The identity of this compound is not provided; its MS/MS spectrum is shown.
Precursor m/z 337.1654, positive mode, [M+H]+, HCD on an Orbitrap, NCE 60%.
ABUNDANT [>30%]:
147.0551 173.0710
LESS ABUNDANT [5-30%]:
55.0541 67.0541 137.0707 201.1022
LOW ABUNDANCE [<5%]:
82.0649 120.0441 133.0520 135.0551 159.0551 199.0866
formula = C19H20N4O2
smiles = c1ccc2oc(N3CCC(COc4ccc(C5CC5)nn4)C3)nc2c1
